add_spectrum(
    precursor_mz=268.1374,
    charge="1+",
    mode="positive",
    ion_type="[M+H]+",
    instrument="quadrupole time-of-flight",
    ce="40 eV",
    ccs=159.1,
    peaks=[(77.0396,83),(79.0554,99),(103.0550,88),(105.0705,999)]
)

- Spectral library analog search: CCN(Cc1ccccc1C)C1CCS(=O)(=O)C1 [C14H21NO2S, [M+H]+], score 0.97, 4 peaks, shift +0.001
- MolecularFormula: C14H21NO2S
- Please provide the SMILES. CCCNC(=O)C(C)S(=O)Cc1cccc(C)c1
